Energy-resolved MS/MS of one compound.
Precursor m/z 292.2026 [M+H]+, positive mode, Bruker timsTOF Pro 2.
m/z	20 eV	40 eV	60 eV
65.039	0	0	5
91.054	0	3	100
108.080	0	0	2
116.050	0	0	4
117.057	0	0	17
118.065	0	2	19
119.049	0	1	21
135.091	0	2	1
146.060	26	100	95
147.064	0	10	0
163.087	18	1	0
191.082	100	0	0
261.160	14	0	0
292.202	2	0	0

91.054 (C7H7+) becomes the base peak at high energy, while 191.082 (C10H11N2O2+) holds that role at low energy.
Fragments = 261.160 C15H21N2O2+; 191.082 C10H11N2O2+; 163.087 C9H11N2O+; 146.060 C9H8NO+; 119.049 C8H7O+; 118.065 C8H8N+; 117.057 C8H7N+; 91.054 C7H7+
Formula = C16H25N3O2
Smiles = CCC(C)(C)NC(=O)CNc1cccc(C)c1C(=O)NC
